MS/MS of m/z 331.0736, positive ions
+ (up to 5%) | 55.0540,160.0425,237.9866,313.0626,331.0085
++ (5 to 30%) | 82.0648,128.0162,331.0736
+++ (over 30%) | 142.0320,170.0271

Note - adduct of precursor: [M+H]+. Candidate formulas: C11H14F4N2O3S (+0.6 ppm), C17H15FN2S2 (+0.8 ppm), C13H18ClF3O2S (-1.5 ppm), C14H13F3N2O2S (+4.1 ppm), C12H10N8O2S (+4.8 ppm); 46 CHNOPSFCl formulas within 5 ppm. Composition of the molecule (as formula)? C14H13F3N2O2S. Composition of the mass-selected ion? C14H14F3N2O2S+. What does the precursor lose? H2O (water) to 313.0626. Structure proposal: Cc1nc(SCC(=O)Nc2cccc(C(F)(F)F)c2)oc1C. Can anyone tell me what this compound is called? 2-[(4,5-dimethyl-1,3-oxazol-2-yl)sulfanyl]-N-[3-(trifluoromethyl)phenyl]acetamide. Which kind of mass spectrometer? Orbitrap ID-X. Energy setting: 30% (normalized).
